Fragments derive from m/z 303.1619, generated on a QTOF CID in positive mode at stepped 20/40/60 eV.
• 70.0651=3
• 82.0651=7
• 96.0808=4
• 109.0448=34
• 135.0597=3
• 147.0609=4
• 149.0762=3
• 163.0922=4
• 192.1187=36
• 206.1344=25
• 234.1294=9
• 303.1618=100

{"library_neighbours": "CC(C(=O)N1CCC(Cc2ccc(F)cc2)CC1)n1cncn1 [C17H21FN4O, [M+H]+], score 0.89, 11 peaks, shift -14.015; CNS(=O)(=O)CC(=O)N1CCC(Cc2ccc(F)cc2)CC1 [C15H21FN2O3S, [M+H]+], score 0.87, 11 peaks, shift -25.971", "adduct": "[M+H]+", "formula": "C16H19FN4O", "rdbe": "9", "groups": "amide; benzene ring; piperidine; aryl fluoride", "smiles": "O=C(Cn1cncn1)N1CCC(Cc2ccc(F)cc2)CC1"}
